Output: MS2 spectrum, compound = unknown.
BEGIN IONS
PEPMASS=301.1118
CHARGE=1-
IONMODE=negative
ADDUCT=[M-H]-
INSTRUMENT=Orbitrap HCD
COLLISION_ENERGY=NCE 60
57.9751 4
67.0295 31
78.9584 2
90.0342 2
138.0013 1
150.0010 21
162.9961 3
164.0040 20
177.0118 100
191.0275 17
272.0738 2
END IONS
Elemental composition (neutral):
C15H18N4OS
Assigned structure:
CCOc1cccc2sc(NCCCn3ccnc3)nc12
